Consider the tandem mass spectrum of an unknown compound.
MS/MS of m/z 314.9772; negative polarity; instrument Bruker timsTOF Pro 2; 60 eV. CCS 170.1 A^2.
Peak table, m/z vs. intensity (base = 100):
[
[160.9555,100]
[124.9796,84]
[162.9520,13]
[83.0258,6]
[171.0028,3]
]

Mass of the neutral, [M-H]- basis: 314.9772 + 1.0073 = 315.9845 Da
Mass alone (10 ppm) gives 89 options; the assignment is C12H10Cl2N2O2S, error +1.5 ppm, RDBE 8.
Proposed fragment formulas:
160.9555 C6H3Cl2O-, loss of C6H6N2OS
124.9796 C6H2ClO-, loss of C6H7ClN2OS
Note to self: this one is CC(=O)Nc1nc(COc2cccc(Cl)c2Cl)cs1, C12H10Cl2N2O2S.
